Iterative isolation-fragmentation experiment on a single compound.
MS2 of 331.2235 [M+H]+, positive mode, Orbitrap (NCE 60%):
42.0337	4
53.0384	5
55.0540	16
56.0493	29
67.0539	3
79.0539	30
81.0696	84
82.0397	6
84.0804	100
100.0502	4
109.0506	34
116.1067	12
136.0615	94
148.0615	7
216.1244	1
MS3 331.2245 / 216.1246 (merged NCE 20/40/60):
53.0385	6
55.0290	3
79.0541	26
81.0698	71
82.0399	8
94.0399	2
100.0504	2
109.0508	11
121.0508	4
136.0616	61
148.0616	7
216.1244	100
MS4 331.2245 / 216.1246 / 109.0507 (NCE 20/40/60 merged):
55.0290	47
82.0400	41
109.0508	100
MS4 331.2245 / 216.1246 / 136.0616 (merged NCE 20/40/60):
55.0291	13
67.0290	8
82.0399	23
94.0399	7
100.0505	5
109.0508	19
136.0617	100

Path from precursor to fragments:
C17H27N6O+, minus C6H13NO gives C11H14N5+, minus C6H8 gives C5H6N5+
- Formula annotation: C17H26N6O
- Assigned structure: N1(C2(CNc3cncc4ncnn34)CCCC2)CCC(OC)CC1
